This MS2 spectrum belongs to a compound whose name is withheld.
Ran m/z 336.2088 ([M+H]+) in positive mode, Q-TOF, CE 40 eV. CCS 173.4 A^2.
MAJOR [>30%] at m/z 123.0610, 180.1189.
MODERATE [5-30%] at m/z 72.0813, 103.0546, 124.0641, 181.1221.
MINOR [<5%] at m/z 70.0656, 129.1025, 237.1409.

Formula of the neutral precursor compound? C18H26FN3O2
Annotation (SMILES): CC(C)C(N)C(=O)NCC(=O)N(CCc1cccc(F)c1)C1CC1
